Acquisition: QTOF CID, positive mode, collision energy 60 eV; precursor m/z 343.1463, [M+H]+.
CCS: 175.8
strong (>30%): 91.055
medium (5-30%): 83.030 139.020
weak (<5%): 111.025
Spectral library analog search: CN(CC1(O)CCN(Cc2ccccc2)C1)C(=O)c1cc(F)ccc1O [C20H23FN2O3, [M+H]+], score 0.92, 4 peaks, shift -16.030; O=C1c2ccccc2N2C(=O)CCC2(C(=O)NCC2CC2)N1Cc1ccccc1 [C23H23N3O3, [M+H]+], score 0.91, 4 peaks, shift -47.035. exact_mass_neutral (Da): 342.1380. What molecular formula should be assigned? C19H19FN2O3. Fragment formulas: 139.020 C7H4FO2+; 111.025 C6H4FO+; 83.030 C5H4F+. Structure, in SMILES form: C1C(CNC(=O)c2ccc(F)cc2O)CC(=O)N1Cc1ccccc1. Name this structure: N-[(1-benzyl-5-oxopyrrolidin-3-yl)methyl]-4-fluoro-2-hydroxybenzamide.
